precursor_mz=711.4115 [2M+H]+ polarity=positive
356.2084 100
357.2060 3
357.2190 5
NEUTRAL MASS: 355.2008
FORMULA: C19H25N5O2
FRAGMENTS: 356.2084 C19H26N5O2+
INSTRUMENT: Bruker timsTOF Pro 2
COLLISION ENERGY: 20 eV
CCS: 277.7
